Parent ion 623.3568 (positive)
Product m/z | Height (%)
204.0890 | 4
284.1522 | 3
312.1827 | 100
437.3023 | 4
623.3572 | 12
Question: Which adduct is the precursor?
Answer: [2M+H]+
Question: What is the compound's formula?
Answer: C17H21N5O
Question: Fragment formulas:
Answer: 312.1827 C17H22N5O+, 284.1522 C15H18N5O+, 204.0890 C9H10N5O+
Question: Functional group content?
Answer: urea, benzene ring
Question: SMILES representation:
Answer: O=C(Nc1cnn(-c2ccccc2)n1)N1CCC1C1CCCC1
Question: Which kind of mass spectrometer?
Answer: Bruker timsTOF Pro 2
Question: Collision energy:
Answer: 40 eV
Question: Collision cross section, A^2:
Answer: 240.1
